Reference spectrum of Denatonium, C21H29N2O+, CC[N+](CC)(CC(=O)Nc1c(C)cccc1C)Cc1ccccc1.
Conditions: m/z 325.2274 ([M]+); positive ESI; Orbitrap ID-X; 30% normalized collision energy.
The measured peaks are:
86.0962	100
91.0540	62
233.1655	38
84.0805	13
325.2285	4
